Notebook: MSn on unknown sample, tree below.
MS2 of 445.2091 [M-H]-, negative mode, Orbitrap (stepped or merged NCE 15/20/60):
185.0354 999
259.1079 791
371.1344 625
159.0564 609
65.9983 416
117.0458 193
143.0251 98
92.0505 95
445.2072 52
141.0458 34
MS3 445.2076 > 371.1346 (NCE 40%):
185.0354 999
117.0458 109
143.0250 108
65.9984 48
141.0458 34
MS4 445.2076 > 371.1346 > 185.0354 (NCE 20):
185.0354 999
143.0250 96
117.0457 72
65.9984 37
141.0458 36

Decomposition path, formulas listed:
C22H29N4O6- -(C4H10O)-> C18H19N4O5- -(C8H14N2O3)-> C10H5N2O2-
FORMULA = C22H30N4O6
CLASS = Benzenoids > Benzene and substituted derivatives > Phenylcarbamic acid esters
SMILES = CC(C)(C)OC(=O)Nc1ccc(-c2cc(C(=O)NCCCCCCC(=O)NO)no2)cc1
